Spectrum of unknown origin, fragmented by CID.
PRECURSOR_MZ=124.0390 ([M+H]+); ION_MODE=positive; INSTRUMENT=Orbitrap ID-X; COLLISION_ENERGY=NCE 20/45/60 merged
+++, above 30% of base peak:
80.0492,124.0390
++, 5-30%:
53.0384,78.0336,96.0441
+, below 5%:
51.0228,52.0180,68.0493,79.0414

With [M+H]+ as the ion type, we get M = 124.0390 - 1.0073 = 123.0317.
The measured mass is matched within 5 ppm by C6H5NO2 alone (-2.5 ppm, RDBE 5).
Going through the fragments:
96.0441 C5H6NO+, loss of carbon monoxide (CO)
80.0492 C5H6N+, loss of carbon dioxide (CO2)
78.0336 C5H4N+, loss of formic acid (or H2O + CO) (CH2O2)
Structural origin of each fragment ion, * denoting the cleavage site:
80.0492 *c1cccnc1
78.0336 *c1cccnc1
Spectrum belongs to nicotinic acid (C6H5NO2); structure given as O=C(O)c1cccnc1.
Pathway, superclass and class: Alkaloids / Nicotinic acid alkaloids / Pyridine alkaloids
